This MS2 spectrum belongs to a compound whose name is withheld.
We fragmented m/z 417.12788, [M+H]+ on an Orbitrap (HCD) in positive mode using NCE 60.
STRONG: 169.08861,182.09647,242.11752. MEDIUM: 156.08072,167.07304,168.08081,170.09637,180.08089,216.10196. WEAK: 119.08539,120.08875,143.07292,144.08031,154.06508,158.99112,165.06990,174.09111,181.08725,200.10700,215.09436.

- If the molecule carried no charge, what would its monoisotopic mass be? 416.1206
- what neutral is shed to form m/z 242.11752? C6H6FNO2S
- What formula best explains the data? C21H21FN2O4S
- Structure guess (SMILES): O=C(O)CCn1c2c(c3ccccc31)CC(NS(=O)(=O)c1ccc(F)cc1)CC2
- Which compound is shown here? Ramatroban
